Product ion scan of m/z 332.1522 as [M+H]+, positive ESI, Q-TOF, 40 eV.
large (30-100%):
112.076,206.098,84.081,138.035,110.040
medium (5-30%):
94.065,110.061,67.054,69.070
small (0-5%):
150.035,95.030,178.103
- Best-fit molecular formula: C16H18FN5O2
- Annotated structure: O=C(Nc1cccc(F)c1)C1CCN(C(=O)Nc2cn[nH]c2)CC1
